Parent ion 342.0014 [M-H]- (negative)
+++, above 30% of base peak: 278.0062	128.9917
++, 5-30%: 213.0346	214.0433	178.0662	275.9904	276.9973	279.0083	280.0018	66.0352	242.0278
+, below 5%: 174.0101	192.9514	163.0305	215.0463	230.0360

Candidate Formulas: C12H5ClF3N5O2 (+0.8 ppm), C14H11ClFNO4S (+1.6 ppm), C8H6F4N5O4P (-2.0 ppm), C9H11ClF5NO3S (+5.4 ppm), C9H15Cl2F3NO3P (-9.3 ppm); 108 CHNOPSFCl formulas within 10 ppm
Formula: C14H11ClFNO4S
Fragments: 242.0278 C13H8NO2S-, 128.9917 C6H3ClF-
Smiles: O=C(O)Cc1cccc(NS(=O)(=O)c2cc(Cl)ccc2F)c1
Instrument: Bruker timsTOF Pro 2
Collision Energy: 40 eV
Ccs: 170.7
